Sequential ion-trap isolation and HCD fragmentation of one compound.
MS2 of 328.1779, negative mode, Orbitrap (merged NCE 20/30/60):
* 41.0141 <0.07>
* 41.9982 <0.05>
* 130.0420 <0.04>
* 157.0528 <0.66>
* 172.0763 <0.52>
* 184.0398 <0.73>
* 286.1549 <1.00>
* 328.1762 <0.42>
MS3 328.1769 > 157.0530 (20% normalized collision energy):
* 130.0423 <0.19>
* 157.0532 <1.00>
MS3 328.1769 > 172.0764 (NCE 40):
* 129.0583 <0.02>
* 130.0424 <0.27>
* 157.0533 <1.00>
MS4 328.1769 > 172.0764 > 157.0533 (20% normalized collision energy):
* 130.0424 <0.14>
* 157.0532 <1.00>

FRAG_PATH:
C17H22N5O2- -(C6H12N4O)-> C11H10NO- -(CH3)-> C10H7NO-
ADDUCT: [M-H]-
FORMULA: C17H23N5O2
SMILES: NC(N)=NCCCC(N)C(=O)Nc1cc(OC)c2ccccc2c1
NAME: H-Arg-4MbetaNA
